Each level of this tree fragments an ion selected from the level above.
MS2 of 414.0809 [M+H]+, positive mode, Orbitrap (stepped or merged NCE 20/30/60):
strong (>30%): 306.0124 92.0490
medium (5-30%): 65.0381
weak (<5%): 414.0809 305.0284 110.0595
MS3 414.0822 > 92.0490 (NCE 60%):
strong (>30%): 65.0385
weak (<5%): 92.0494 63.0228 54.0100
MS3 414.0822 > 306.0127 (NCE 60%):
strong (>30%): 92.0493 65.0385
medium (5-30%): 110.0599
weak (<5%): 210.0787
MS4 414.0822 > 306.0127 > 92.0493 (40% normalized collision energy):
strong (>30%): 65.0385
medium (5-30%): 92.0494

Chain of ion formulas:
C20H21BrN3O2+ -(C14H15BrN2O2)-> C6H6N+
C20H21BrN3O2+ -(C6H8N2)-> C14H13BrNO2+ -(C8H7BrO2)-> C6H6N+
{"formula": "C20H20BrN3O2", "smiles": "COc1cc(CNCc2ccccn2)cc(Br)c1OCc1cccnc1"}
